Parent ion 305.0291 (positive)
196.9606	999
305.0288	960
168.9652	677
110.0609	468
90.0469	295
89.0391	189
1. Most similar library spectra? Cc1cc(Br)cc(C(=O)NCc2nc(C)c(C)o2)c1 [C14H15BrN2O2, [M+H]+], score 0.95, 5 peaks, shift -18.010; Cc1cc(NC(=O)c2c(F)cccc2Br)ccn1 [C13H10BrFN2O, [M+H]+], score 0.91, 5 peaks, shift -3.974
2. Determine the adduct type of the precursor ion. [M+H]+
3. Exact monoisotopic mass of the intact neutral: 304.0211
4. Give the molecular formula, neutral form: C14H13BrN2O
5. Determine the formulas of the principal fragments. 196.9606 C8H6BrO+, 168.9652 C7H6Br+, 90.0469 C7H6+
6. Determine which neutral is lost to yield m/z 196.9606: C6H8N2
7. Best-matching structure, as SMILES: Cc1cc(NC(=O)c2cccc(C)c2Br)ccn1
8. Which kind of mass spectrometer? Bruker timsTOF Pro 2
9. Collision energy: 20/40/60 eV combined
10. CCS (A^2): 161.6
